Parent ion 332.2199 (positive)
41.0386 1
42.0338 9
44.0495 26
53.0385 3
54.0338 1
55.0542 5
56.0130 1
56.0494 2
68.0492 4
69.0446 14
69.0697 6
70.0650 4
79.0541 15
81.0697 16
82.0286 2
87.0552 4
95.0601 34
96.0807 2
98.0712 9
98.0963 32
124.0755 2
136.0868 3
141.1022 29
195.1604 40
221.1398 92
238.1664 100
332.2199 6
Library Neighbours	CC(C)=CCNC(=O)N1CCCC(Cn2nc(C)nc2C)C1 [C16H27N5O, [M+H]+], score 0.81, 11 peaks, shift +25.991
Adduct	[M+H]+
Neutral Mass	331.2121
Candidate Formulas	C16H25N7O (+1.7 ppm), C15H29F4NO2 (-2.5 ppm), C21H27F2N (+4.4 ppm); 8 CHNOPSFCl formulas within 5 ppm
Formula	C16H25N7O
Fragments	238.1664 C11H20N5O+, 221.1398 C11H17N4O+, 195.1604 C10H19N4+, 98.0963 C6H12N+, 95.0601 C5H7N2+
Groups	urea; piperidine; pyrazole
Smiles	Cc1nc(C)n(CC2CCCN(C(=O)NC(C)c3cn[nH]c3)C2)n1
Instrument	Orbitrap ID-X, MSn scans merged into one pseudo-MS2
Collision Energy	NCE 15/20/40/60 merged
